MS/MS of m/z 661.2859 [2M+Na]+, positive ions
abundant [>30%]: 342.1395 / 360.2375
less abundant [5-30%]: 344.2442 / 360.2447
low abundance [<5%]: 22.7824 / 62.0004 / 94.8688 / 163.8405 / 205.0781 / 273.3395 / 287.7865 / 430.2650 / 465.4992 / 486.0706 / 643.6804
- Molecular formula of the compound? C15H21N5OS
- Main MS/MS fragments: 205.0781 C9H14N2NaS+
- Which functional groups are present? tertiary amine, urea, thiophene, pyrazole
- Name: 3-(1-ethyl-1H-pyrazol-4-yl)-1-(2-{4H,5H,6H,7H-thieno[3,2-c]pyridin-5-yl}ethyl)urea
- Compound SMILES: c1c(NC(=O)NCCN2CCc3sccc3C2)cnn1CC
- Instrument: Bruker timsTOF Pro 2
- CE: 40 eV
